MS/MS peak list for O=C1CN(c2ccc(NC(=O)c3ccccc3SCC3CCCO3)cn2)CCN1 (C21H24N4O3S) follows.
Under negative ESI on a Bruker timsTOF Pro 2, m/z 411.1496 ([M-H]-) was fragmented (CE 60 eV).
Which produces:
* 327.093 -> 49
* 224.082 -> 72
* 211.076 -> 26
* 196.064 -> 41
* 191.094 -> 33
* 148.054 -> 29
* 148.051 -> 92
* 146.041 -> 22
* 134.039 -> 24
* 134.037 -> 85
* 133.067 -> 43
* 133.064 -> 47
* 120.055 -> 45
* 109.013 -> 1000
CCS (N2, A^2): 206.0
